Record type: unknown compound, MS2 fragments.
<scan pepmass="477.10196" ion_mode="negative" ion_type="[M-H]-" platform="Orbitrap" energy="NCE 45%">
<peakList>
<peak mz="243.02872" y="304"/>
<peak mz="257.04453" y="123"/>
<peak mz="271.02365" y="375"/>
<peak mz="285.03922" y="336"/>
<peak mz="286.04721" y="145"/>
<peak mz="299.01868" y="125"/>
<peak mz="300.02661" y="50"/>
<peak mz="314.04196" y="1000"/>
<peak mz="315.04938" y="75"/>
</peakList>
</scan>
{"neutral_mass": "478.1111", "precursor_ion": "C22H21O12-", "fragments": "314.04196 C16H10O7-; 285.03922 C15H9O6-; 271.02365 C14H7O6-", "formula": "C22H22O12", "rdbe": "12", "class": "Flavonoids / Flavonoid glycosides", "np_class": "Shikimates and Phenylpropanoids > Flavonoids", "groups": "phenol, alcohol, methoxy, glycoside, benzene ring", "smiles": "COc1cc(-c2oc3cc(O)cc(O)c3c(=O)c2OC2OC(CO)C(O)C(O)C2O)ccc1O", "name": "isorhamnetin-3-O-glucoside"}
